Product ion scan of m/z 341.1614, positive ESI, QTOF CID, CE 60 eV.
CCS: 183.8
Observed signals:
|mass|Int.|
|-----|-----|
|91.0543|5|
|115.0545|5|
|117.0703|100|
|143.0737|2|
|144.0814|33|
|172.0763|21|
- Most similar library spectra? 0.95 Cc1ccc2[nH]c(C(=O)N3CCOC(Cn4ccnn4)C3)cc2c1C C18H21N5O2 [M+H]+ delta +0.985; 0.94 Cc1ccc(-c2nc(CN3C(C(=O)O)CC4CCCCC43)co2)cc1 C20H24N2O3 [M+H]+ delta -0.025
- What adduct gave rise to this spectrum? [M+H]+
- What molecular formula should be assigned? C18H20N4O3
- Formula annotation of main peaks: 172.0763 C11H10NO+; 144.0814 C10H10N+; 115.0545 C9H7+
- Output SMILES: n1nc(C)oc1C1CN(C(=O)c2cc3c(C)cc(C)cc3[nH]2)CCO1
- Which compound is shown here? 4,6-dimethyl-2-[2-(5-methyl-1,3,4-oxadiazol-2-yl)morpholine-4-carbonyl]-1H-indole
